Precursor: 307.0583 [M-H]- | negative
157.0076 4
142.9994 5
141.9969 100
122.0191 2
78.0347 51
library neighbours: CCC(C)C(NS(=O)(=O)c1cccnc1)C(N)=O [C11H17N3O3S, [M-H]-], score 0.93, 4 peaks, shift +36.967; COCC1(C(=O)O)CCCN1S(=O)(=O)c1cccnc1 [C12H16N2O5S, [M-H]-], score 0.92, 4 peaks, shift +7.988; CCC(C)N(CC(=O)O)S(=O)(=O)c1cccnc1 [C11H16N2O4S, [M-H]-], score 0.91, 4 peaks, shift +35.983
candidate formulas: C6H18ClFN6OS2 (-0.1 ppm), C14H16N2O2S2 (+0.8 ppm), C6H12F4N6O2S (-7.4 ppm), C6H19Cl2N6O2P (-9.2 ppm); 78 CHNOPSFCl formulas within 10 ppm
formula: C14H16N2O2S2
groups: sulfonamide, thioether, benzene ring, pyridine
smiles: CSCC(NS(=O)(=O)c1cccnc1)c1ccccc1
name: N-[2-(methylsulfanyl)-1-phenylethyl]pyridine-3-sulfonamide
instrument: Bruker timsTOF Pro 2
collision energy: 40 eV
ccs: 166.6
